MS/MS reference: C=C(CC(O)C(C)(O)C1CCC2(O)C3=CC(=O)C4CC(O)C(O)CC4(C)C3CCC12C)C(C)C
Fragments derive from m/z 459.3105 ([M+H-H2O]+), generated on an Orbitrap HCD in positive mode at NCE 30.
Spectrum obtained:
productMz = [95.085, 299.165, 301.180, 329.211, 357.207, 459.310];
abundance = [7, 9, 100, 9, 18, 8];
ann = ["C7H11+", "C19H23O3+", "C19H25O3+", "C21H29O3+", "C22H29O4+", "C28H43O5+"]
